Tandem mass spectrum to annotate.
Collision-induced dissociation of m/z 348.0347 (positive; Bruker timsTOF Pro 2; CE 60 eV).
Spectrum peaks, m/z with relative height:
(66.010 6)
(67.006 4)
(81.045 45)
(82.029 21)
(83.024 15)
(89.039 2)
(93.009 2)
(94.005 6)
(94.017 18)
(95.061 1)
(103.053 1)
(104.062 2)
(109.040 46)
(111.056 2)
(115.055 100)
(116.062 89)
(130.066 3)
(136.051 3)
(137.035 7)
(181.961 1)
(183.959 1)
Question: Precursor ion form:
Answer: [M+H]+
Question: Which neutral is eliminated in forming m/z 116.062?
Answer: C6H7BrN3O2
Question: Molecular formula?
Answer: C15H14BrN3O2
Question: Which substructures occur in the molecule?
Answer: amide; methoxy; benzene ring; aryl bromide
Question: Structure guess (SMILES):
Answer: COc1ccc(C(=O)NC2(c3cccc(Br)c3)CC2)nn1
